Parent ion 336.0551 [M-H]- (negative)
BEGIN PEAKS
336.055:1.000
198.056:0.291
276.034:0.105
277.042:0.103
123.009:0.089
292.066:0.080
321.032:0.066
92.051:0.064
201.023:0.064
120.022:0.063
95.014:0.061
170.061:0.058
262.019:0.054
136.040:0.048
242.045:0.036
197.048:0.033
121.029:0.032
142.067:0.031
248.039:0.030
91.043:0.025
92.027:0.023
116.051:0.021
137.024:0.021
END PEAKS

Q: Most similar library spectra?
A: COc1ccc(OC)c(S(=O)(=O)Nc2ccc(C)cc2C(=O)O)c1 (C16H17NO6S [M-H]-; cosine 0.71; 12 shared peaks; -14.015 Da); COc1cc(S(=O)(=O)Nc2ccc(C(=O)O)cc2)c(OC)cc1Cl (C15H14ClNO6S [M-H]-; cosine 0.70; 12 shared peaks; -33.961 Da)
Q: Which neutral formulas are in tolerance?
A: C15H15NO6S (+1.1 ppm), C10H15F4NO5S (+5.0 ppm), C11H17ClFN5S2 (+7.7 ppm); 93 CHNOPSFCl formulas within 10 ppm
Q: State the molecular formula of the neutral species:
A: C15H15NO6S
Q: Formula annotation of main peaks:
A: 321.032 C14H11NO6S-, 292.066 C14H14NO4S-, 277.042 C13H11NO4S-, 276.034 C13H10NO4S-, 92.051 C6H6N-
Q: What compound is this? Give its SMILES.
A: COc1ccc(OC)c(S(=O)(=O)Nc2cccc(C(=O)O)c2)c1
Q: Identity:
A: 3-(2,5-dimethoxybenzenesulfonamido)benzoic acid
Q: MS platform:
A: Bruker timsTOF Pro 2
Q: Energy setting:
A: 20/40/60 eV combined
Q: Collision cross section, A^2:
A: 172.6
